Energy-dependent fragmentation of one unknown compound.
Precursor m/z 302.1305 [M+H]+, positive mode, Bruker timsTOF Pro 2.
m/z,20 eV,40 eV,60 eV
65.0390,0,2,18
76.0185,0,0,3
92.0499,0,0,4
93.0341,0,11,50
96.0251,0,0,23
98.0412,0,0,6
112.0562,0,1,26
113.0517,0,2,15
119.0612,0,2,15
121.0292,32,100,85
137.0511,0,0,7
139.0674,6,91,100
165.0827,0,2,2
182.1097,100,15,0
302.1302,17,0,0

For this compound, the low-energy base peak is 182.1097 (C9H13FN3+) and the high-energy base peak is 139.0674 (C7H8FN2+).
Q: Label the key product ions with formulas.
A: 182.1097 C9H13FN3+; 139.0674 C7H8FN2+; 121.0292 C7H5O2+; 113.0517 C5H6FN2+; 96.0251 C5H3FN+; 65.0390 C5H5+
Q: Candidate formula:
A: C16H16FN3O2
Q: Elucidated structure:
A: O=C(c1ccccc1O)N1CCN(c2ncccc2F)CC1
